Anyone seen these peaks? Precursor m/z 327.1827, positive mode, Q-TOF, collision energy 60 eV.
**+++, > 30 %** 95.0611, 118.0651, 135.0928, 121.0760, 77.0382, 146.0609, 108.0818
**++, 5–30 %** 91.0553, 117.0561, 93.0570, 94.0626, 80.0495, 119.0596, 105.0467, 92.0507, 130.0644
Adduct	[M+H]+
Neutral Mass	326.1743
Precursor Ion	C18H23N4O2+
Fragments	135.0928 C8H11N2+; 118.0651 C8H8N+; 95.0611 C5H7N2+
Diagnostic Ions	77.0382 = phenyl
Formula	C18H22N4O2
Rdbe	10
Groups	aniline nitrogen; benzene ring; pyrazole
Smiles	Cc1nc2ccc(NCC3CCCOC3c3ccnn3C)cc2o1
